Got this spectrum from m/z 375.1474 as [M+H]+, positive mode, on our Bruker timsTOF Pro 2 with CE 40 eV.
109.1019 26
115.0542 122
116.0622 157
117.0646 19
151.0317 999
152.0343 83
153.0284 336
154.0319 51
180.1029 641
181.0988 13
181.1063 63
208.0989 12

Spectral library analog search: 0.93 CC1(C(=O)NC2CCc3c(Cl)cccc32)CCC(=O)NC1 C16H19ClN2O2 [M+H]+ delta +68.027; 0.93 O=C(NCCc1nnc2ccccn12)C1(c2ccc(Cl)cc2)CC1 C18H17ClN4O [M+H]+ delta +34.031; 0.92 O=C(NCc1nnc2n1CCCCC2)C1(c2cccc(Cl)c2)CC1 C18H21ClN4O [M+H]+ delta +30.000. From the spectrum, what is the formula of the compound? C20H23ClN2O3. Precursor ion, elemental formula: C20H24ClN2O3+. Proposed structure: CC(C(=O)NC1CCc2cc(Cl)ccc21)N1C(=O)C2CCCCC2C1=O.
